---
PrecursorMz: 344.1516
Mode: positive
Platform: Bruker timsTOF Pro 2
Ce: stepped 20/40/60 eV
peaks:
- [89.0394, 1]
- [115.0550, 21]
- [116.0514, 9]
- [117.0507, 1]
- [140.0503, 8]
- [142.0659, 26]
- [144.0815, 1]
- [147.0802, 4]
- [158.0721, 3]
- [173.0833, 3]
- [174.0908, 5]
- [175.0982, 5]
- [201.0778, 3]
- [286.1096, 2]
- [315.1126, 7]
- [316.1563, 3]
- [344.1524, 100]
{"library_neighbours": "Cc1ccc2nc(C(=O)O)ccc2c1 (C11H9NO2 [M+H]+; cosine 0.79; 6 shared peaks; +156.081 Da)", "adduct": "[M+H]+", "formula": "C20H17N5O", "rdbe": "15", "smiles": "Cc1nc(-c2cccc(NC(=O)C3(c4ccc(C#N)cc4)CC3)c2)n[nH]1"}
